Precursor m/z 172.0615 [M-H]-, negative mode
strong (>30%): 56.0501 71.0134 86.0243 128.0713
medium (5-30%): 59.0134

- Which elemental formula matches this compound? C7H11NO4
- What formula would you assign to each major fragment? 128.0713 C6H10NO2-; 86.0243 C3H4NO2-; 71.0134 C3H3O2-; 59.0134 C2H3O2-; 56.0501 C3H6N-
- Which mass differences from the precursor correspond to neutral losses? CO2 (carbon dioxide) to 128.0713
- Substructures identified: carboxylic acid, primary amine
- Candidate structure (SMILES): C1CC(C(=O)O)CC1(N)C(=O)O
- Assigned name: trans-ACPD
- Instrument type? Orbitrap ID-X
- Which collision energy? NCE 60%
